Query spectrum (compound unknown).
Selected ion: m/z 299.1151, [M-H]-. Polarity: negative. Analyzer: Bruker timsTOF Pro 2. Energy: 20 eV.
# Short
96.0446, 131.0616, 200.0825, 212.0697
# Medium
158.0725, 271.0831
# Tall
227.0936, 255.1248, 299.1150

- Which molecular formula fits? C15H16N4O3
- Rings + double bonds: 10
- What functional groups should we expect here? carboxylic acid; amide; benzene ring
- Tentative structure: Cc1cc(C(=O)NC2(C(=O)O)CCC2)ccc1-n1cncn1
